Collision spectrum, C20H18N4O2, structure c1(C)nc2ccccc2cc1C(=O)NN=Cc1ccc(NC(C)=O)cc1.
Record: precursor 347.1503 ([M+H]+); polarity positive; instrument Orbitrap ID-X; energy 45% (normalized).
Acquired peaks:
Product m/z	RA (%)	Annotation
130.0651	15.6	C9H8N+
142.0652	39.4	C10H8N+
143.0729	29.4	C10H9N+
144.0808	93.8	C10H10N+
157.0761	19.9	C10H9N2+
158.0838	12.7	C10H10N2+
169.0760	6.6	C11H9N2+
170.0602	80.0	C11H8NO+
185.0711	100.0	C11H9N2O+
186.0790	6.1	C11H10N2O+
187.0868	15.9	C11H11N2O+
347.1505	8.0	C20H19N4O2+
